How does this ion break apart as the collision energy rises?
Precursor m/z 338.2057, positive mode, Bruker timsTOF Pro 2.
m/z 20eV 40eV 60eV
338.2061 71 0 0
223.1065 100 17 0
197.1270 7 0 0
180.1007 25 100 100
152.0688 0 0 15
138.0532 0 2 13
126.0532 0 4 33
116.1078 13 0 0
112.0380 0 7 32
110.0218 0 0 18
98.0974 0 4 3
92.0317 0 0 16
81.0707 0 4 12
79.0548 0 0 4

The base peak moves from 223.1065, C9H14F3N2O+, at the lowest energy to 180.1007, C8H13F3N+, at the highest.
Question: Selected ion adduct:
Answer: [M+H]+
Question: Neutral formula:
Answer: C15H26F3N3O2
Question: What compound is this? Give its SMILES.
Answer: O=C(NCC1CCN(CC(F)(F)F)CC1)NC1CCC(O)CC1
